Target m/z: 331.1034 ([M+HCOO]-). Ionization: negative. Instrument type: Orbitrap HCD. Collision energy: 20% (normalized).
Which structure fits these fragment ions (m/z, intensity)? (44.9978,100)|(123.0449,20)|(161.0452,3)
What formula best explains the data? C13H18O7. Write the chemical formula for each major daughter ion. 123.0449 C7H7O2-; 44.9978 CHO2-. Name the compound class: Organic oxygen compounds > Organooxygen compounds > Carbohydrates and carbohydrate conjugates. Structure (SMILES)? OCc1ccc(OC2OC(CO)C(O)C(O)C2O)cc1. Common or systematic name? Gastrodin.
